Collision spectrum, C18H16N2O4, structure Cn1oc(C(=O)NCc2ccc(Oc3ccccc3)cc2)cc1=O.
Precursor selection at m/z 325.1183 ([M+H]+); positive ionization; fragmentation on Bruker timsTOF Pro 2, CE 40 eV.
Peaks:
- 77.0391 (121) C6H5+
- 107.0495 (99) C7H7O+
- 115.0546 (75)
- 127.0547 (35)
- 128.0623 (33)
- 129.0701 (87)
- 153.0701 (205) C12H9+
- 154.0776 (137) C12H10+
- 155.0859 (652) C12H11+
- 165.0703 (27) C13H9+
- 183.0806 (1000) C13H11O+
CCS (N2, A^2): 193.0
